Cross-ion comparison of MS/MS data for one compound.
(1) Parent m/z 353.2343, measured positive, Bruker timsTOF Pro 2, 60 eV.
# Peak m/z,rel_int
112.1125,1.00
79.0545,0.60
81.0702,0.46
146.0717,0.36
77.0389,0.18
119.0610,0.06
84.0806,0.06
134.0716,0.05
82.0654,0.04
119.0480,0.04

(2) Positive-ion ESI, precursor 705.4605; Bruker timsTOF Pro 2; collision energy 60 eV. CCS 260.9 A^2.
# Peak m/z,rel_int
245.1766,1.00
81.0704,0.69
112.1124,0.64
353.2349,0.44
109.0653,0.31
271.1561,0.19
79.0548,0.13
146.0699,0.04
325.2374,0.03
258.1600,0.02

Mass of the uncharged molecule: 352.2270 from 353.2343 as [M+H]+; 352.2266 from 705.4605 as [2M+H]+.
What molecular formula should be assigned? C21H28N4O
Peak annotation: from the [M+H]+ precursor, 146.0717 C8H8N3+, 112.1125 C7H14N+, 81.0702 C6H9+, 79.0545 C6H7+, 77.0389 C6H5+
SMILES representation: C(CN(C)c1ccc(C#N)nc1)C1CCN(C(=O)C2CC2C2CC2)CC1
